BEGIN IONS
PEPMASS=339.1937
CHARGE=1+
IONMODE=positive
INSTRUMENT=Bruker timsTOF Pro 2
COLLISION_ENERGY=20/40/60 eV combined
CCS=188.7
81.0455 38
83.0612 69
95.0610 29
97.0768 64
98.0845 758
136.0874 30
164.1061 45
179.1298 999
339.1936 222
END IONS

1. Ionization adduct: [M+H]+
2. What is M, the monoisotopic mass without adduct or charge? 338.1855
3. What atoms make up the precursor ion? C18H23N6O+
4. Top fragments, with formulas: 179.1298 C9H15N4+; 136.0874 C7H10N3+; 98.0845 C5H10N2+; 97.0768 C5H9N2+; 83.0612 C4H7N2+; 81.0455 C4H5N2+
5. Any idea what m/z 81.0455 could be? C4H5N2+
6. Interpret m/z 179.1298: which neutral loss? C9H8N2O
7. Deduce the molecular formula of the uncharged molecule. C18H22N6O
8. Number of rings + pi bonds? 11
9. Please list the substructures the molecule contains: tertiary amine; benzene ring; piperazine; pyrazole
10. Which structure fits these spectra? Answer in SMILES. c1cc(CN2CCN(Cc3nc(-c4ccc(C)cc4)no3)CC2)[nH]n1
